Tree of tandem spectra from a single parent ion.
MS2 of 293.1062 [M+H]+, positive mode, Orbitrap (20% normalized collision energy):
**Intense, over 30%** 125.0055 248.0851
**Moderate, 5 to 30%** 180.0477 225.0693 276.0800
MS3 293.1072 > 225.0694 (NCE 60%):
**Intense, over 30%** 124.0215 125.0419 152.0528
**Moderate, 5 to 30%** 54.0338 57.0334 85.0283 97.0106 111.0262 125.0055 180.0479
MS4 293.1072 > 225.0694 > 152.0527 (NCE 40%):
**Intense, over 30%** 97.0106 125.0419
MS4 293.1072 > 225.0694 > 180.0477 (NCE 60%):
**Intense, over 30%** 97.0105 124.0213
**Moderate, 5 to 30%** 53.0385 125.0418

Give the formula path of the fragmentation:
C13H17N4O2S+ -(C3H4N2)-> C10H13N2O2S+ -(C2H3NO2)-> C8H10NS+
C13H17N4O2S+ -(C3H4N2)-> C10H13N2O2S+ -(CH3NO)-> C9H10NOS+
MolecularFormula: C13H16N4O2S. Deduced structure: Cc1csc(C(=O)NC(C)(Cn2cccn2)C(N)=O)c1.
